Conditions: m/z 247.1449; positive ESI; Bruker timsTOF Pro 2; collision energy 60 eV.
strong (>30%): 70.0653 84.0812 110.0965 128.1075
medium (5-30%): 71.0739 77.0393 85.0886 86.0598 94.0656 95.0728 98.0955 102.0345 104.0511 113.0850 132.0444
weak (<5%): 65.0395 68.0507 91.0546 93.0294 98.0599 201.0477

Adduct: [M+H]+
Formula: C14H18N2O2
Name: 2-[(2,5-dimethylmorpholin-4-yl)methyl]-1,3-benzoxazole
Smiles: CC1CN(Cc2nc3ccccc3o2)C(C)CO1
